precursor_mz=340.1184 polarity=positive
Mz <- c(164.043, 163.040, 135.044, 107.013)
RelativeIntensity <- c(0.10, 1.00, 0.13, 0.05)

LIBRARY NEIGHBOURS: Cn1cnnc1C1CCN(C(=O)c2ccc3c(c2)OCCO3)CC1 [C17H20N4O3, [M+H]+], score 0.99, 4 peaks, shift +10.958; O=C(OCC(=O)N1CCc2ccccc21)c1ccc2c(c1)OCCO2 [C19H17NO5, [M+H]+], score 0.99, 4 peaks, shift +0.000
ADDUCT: [M+H]+
FORMULA: C19H17NO5
RDBE: 12
SMILES: O=C(O)C1CN(C(=O)c2ccc3c(c2)OCCO3)Cc2ccccc21
INSTRUMENT: Bruker timsTOF Pro 2
COLLISION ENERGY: 40 eV
CCS: 176.8
